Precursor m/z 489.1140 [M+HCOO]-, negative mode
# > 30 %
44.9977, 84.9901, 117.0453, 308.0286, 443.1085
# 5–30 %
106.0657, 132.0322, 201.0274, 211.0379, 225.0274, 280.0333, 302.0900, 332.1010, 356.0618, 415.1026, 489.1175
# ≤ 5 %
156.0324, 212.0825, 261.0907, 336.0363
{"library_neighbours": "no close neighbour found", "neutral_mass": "444.1158", "formula": "C20H15F3N6O3", "fragments": "443.1085 C20H14F3N6O3-; 106.0657 C7H8N-; 84.9901 CF3O-", "neutral_losses": "CH2O2 (formic acid from the adduct) to 443.1085", "smiles": "CN(C(=O)Cn1cnc2c(nnn2-c2ccc(OC(F)(F)F)cc2)c1=O)c1ccccc1", "instrument": "Orbitrap ID-X", "collision_energy": "stepped or merged NCE 15/20/60"}
